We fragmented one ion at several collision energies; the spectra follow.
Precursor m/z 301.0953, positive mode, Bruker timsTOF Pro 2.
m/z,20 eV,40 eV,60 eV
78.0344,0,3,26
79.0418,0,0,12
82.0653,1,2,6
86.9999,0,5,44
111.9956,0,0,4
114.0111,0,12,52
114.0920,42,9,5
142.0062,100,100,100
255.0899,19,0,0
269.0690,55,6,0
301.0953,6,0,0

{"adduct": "[M+H]+", "fragments": "269.0690 C12H14ClN2O3+, 255.0899 C12H16ClN2O2+, 142.0062 C6H5ClNO+, 114.0920 C6H12NO+, 114.0111 C5H5ClN+, 79.0418 C5H5N+, 78.0344 C5H4N+", "formula": "C13H17ClN2O4", "smiles": "COCC1(C(=O)O)CCCN1C(=O)c1cc(Cl)cn1C"}
